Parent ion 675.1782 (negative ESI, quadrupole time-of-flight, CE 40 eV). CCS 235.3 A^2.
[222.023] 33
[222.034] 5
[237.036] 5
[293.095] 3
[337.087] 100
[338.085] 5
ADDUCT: [2M-H]-
FORMULA: C15H18N2O5S
FRAGMENTS: 222.023 C10H8NO3S-
NAME: (2S)-2-(5-methoxyquinoline-8-sulfonamido)-3-methylbutanoic acid
SMILES: COc1ccc(S(=O)(=O)NC(C(=O)O)C(C)C)c2ncccc12
